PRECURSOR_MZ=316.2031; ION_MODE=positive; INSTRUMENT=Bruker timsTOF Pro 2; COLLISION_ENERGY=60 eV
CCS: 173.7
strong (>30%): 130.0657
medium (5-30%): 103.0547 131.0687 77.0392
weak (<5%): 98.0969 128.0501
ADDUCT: [M+H]+
DIAGNOSTIC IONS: 77.0392 = phenyl
FORMULA: C18H25N3O2
SMILES: CCNC(=O)OCC1CCCCN1Cc1cccc2[nH]ccc12
NAME: {1-[(1H-indol-4-yl)methyl]piperidin-2-yl}methyl N-ethylcarbamate
